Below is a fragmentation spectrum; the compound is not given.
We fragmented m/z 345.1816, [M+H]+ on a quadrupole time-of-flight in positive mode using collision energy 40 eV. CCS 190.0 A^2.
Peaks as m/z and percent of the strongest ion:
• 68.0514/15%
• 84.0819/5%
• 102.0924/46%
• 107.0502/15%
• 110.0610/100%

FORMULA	C19H24N2O4
SMILES	c1cc(OCc2c(C)noc2C)ccc1CC(=O)N1CCOC(C)C1
